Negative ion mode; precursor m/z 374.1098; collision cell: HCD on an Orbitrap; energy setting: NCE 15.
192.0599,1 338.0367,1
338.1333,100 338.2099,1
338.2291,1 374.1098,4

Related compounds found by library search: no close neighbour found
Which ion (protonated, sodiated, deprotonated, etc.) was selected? [M+Cl]-
Which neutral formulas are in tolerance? C19H21N3OS (-0.4 ppm), C14H24F2NO4P (-2.1 ppm), C14H16F3N7 (-4.5 ppm), C20H22NO2P (+4.7 ppm); 23 CHNOPSFCl formulas within 5 ppm
Deduce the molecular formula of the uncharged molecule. C19H21N3OS
Identify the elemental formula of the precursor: C19H21ClN3OS-
What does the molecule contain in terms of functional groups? amide; benzene ring; thiophene; imidazole
Tentative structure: CCC(C(=O)NCCc1ncc(-c2cccs2)[nH]1)c1ccccc1
